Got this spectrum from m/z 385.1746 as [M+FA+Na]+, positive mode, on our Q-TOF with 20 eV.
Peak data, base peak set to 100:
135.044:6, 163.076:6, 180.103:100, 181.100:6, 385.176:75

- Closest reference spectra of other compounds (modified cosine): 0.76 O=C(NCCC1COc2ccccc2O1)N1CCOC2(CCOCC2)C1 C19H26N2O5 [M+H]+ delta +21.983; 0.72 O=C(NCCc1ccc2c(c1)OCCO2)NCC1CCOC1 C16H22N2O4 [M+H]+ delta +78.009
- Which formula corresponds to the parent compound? C18H24N2O3
- Formula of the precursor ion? C19H26N2NaO5+
- Major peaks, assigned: 180.103 C10H14NO2+; 163.076 C10H11O2+; 135.044 C8H7O2+
- Identify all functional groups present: urea, benzene ring, piperidine, pyrrolidine
- Structure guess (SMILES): CC1(C)C2CN(C(=O)NCCC3COc4ccccc4O3)CC21
